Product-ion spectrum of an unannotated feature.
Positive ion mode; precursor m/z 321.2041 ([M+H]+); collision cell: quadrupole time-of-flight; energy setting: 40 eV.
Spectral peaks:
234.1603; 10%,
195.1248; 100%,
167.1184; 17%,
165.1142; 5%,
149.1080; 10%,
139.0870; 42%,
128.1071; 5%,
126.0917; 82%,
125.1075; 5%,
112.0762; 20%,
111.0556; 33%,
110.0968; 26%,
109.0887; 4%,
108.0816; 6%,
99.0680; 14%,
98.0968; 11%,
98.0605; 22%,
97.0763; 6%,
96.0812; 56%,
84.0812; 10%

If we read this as [M+H]+, the neutral should be 321.2041 - 1.0073 = 320.1968 Da.
Only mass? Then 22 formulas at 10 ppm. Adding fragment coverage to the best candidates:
C12H25FN6O3 -1.2 ppm, 76%
C15H24N6O2 +2.3 ppm, 100%
C14H28N2O6 +6.5 ppm, 78%
Fragment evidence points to C15H24N6O2; deviation +2.3 ppm, 7 rings plus double bonds.
So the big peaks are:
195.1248 C9H15N4O+, loss of C6H10N2O
139.0870 C7H11N2O+, loss of C8H14N4O
126.0917 C7H12NO+, loss of C8H13N5O
111.0556 C5H7N2O+, loss of C10H18N4O
110.0968 C7H12N+, loss of C8H13N5O2
98.0605 C5H8NO+, loss of C10H17N5O
96.0812 C6H10N+, loss of C9H15N5O2
Annotated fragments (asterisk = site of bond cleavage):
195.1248 *CN1CCCC(O)(Cn2ccnn2)C1
139.0870 *CCC(=O)N(C)CCC#N
111.0556 *C(=O)N(C)CCC#N
Structure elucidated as CN(CCC#N)C(=O)CCN1CCCC(O)(Cn2ccnn2)C1; its formula is C15H24N6O2.
